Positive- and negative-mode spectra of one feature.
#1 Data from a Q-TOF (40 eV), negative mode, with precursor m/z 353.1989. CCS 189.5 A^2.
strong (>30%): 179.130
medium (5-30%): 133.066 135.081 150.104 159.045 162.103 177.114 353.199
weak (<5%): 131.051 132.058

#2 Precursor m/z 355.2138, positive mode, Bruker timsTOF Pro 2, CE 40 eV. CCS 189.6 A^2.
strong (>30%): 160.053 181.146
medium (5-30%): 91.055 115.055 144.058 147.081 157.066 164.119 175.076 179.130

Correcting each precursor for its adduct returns 354.2062 from 353.1989 as [M-H]-; 354.2065 from 355.2138 as [M+H]+.
What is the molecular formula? C20H26N4O2
Identify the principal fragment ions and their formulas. from the [M-H]- precursor, 179.130 C9H15N4-; 177.114 C9H13N4-; 162.103 C9H12N3-; 150.104 C8H12N3-; 135.081 C9H11O-
2D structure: CCc1nc(C2CCN(C(=O)C3CC3c3cccc(OC)c3)CC2)n[nH]1
